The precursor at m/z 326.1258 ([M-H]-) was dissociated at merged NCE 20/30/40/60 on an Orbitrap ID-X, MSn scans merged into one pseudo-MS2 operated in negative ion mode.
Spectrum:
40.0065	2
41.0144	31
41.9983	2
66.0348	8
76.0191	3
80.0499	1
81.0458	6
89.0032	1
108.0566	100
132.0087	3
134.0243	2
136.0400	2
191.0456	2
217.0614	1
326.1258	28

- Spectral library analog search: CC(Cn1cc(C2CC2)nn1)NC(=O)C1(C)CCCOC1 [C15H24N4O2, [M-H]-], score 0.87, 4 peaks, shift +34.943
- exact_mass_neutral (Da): 327.1331
- Possible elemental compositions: C16H17N5O3 (-0.2 ppm), C13H26FNO3S2 (-2.3 ppm), C11H18ClN9O (+2.4 ppm); 20 CHNOPSFCl formulas within 5 ppm
- Identify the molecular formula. C16H17N5O3
- Identify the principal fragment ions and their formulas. 132.0087 C7H2NO2-; 108.0566 C5H6N3-; 81.0458 C4H5N2-; 66.0348 C4H4N-; 41.0144 CHN2-
- Signature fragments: 41.9983 = cyanate
- Structure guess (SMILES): C1(n2cc(C3CC3)nn2)CN(C(=O)Nc2ccc3c(c2)OCO3)C1
